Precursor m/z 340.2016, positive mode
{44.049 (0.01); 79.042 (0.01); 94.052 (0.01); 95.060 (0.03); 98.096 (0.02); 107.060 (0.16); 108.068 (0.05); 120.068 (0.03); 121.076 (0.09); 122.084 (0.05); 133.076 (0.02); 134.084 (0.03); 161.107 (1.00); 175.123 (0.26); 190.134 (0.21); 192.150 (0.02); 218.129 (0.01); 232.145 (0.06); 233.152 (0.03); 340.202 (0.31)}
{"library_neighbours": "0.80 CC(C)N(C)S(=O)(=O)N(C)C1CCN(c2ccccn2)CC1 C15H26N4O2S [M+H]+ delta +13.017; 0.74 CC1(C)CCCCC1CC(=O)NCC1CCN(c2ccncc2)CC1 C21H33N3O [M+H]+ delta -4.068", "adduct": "[M+H]+", "formula": "C20H25N3O2", "smiles": "Cc1ccccc1OCC(=O)NCC1CCN(c2ccncc2)CC1", "instrument": "Orbitrap ID-X", "collision_energy": "NCE 45"}
